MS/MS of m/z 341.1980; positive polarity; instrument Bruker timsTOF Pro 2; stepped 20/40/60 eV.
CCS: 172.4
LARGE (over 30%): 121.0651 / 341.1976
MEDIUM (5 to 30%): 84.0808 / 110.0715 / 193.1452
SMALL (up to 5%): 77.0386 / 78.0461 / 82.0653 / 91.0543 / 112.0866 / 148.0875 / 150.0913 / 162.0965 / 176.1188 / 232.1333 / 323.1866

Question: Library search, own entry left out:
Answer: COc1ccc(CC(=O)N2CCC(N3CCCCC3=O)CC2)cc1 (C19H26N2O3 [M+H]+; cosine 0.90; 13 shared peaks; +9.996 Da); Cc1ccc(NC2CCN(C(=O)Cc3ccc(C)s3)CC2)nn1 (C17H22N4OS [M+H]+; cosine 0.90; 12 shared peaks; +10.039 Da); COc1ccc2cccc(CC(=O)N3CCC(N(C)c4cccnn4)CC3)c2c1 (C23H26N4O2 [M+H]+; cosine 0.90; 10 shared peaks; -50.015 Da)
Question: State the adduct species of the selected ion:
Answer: [M+H]+
Question: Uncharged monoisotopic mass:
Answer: 340.1899
Question: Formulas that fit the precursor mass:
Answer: C19H24N4O2 (+2.3 ppm), C16H28N4O2S (-7.6 ppm), C13H29ClN4O4 (+8.8 ppm), C16H25F5N2 (-9.0 ppm), C17H23F3N4 (+9.5 ppm); 37 CHNOPSFCl formulas within 10 ppm
Question: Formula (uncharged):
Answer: C19H24N4O2
Question: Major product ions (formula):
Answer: 121.0651 C8H9O+, 110.0715 C5H8N3+, 84.0808 C5H10N+
Question: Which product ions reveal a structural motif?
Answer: 121.0651 = methoxybenzyl; 91.0543 = benzyl/tropylium; 84.0808 = tetrahydropyridinium (piperidine type); 77.0386 = phenyl
Question: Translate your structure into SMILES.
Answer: COc1ccc(CC(=O)N2CCC(Nc3ccc(C)nn3)CC2)cc1
